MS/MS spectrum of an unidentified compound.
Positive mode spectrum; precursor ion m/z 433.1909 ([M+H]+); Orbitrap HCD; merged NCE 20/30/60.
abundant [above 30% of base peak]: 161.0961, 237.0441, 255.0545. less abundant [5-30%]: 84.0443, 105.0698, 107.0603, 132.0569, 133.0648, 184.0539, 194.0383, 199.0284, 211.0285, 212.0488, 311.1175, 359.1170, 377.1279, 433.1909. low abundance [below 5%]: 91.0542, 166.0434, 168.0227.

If [M+H]+ is correct, the neutral compound is 433.1909 - 1.0073 = 432.1836 Da.
Only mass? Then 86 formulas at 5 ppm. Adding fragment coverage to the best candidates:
C19H22F2N8O2 +0.6 ppm, 92%
C20H26FN6O2P -0.6 ppm, 87%
C21H28N4O4S +1.2 ppm, 100%
C18H29FN4O5S -1.5 ppm, 95%
C20H30ClFN2O5 +2.1 ppm, 97%
C21H28N4O4S was retained as the molecular formula: +1.2 ppm, RDBE 10, best fragment agreement.
Going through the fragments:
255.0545 C9H11N4O3S+, loss of C12H18O
237.0441 C9H9N4O2S+, loss of C12H20O2
211.0285 C7H7N4O2S+, loss of C14H22O2
161.0961 C11H13O+, loss of C10H16N4O3S
105.0698 C8H9+, loss of C13H20N4O4S
Interpreted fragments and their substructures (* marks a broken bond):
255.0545 *CC(O)Cn1c(S*)nc2c1c(=O)[nH]c(=O)n2C
211.0285 *Cn1c(S*)nc2c1c(=O)[nH]c(=O)n2C
161.0961 *CC(*)COc1ccc(CC)cc1
105.0698 *c1ccc(CC)cc1
Answer: C21H28N4O4S, c12nc(SC(C)CC)n(CC(O)COc3ccc(CC)cc3)c1c(=O)[nH]c(=O)n2C
